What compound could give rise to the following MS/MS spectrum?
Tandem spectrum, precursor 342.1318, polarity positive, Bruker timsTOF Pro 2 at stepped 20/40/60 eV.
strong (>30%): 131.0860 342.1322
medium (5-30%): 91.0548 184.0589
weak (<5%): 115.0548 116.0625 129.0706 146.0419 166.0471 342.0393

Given [M+H]+, one obtains M = 342.1318 - 1.0073 = 341.1245 Da.
59 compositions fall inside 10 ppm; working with C17H18F3NO3 (+1.9 ppm; RDBE 8).
Proposed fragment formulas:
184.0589 C6H9F3NO2+, loss of C11H10O
166.0471 C6H7F3NO+, loss of C11H12O2
131.0860 C10H11+, loss of C7H8F3NO3
116.0625 C9H8+, loss of C8H11F3NO3
115.0548 C9H7+, loss of C8H12F3NO3
Interpreted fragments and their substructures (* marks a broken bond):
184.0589 *N1CCC(C(=O)O)(C(F)(F)F)C1
131.0860 *C1CCCc2ccccc21
116.0625 *CCCc1ccccc1*
115.0548 *CCCc1ccccc1*
Compound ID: 1-(1,2,3,4-tetrahydronaphthalene-1-carbonyl)-3-(trifluoromethyl)pyrrolidine-3-carboxylic acid; molecular formula C17H18F3NO3; SMILES O=C(C1CCCc2ccccc21)N1CCC(C(=O)O)(C(F)(F)F)C1
